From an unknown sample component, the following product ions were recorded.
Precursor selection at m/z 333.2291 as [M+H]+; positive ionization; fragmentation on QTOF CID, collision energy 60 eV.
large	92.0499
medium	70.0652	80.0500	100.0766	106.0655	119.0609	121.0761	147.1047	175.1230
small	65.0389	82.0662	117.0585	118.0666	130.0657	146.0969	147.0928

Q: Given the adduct [M+H]+, what is the neutral mass? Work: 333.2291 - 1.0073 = 332.2218 Da.
Note: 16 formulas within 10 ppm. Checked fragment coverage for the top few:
C18H28N4O2 +1.8 ppm, 100%
C11H25FN10O +6.4 ppm, 85%
C13H26F2N8 -9.1 ppm, 80%
C14H24N10 +9.9 ppm, 96%
C18H28N4O2 accounts for m/z 100.0766 as C5H10NO+, something the runner-up C14H24N10 cannot do.
Taking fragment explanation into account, C18H28N4O2 ranks highest (+1.8 ppm; RDBE 7).
Observed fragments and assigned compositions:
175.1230 C11H15N2+, loss of C7H14N2O2
121.0761 C7H9N2+, loss of C11H20N2O2
119.0609 C7H7N2+, loss of C11H22N2O2
106.0655 C7H8N+, loss of C11H21N3O2
92.0499 C6H6N+, loss of C12H23N3O2
Substructure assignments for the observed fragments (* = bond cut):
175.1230 *C1CCN(Cc2ccncc2)CC1
92.0499 *Cc1ccncc1
Identity: N,4-dimethyl-N-{1-[(pyridin-4-yl)methyl]piperidin-4-yl}morpholine-2-carboxamide, C18H28N4O2, structure CN1CCOC(C(=O)N(C)C2CCN(Cc3ccncc3)CC2)C1.
